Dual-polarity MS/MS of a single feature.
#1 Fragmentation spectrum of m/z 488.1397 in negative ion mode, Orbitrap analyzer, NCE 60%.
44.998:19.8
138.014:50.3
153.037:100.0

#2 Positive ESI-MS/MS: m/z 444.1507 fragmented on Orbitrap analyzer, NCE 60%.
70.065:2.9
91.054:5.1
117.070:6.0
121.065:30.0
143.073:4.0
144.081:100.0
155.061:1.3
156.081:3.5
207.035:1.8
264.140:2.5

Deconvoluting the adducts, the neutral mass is 443.1415 from 488.1397 as [M+HCOO]-; 443.1434 from 444.1507 as [M+H]+.
MolecularFormula:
C24H21N5O2S
Structure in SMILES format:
COc1cccc(CSc2nc3nccnc3c(=O)n2CCc2c[nH]c3ccccc23)c1
Annotated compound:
3-[2-(1H-INDOL-3-YL)ETHYL]-2-[(3-METHOXYBENZYL)SULFANYL]-4(3H)-PTERIDINONE
